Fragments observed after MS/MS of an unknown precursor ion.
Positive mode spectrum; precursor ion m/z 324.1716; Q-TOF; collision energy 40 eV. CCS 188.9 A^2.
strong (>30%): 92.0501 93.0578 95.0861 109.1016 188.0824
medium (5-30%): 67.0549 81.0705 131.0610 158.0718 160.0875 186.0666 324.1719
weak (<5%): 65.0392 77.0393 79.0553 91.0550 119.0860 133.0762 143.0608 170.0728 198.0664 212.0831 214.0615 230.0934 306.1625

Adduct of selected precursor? [M+H]+. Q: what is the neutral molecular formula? C19H21N3O2. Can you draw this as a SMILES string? O=C(CC1CC2CCC1C2)Nc1ccc(Oc2cnccn2)cc1.
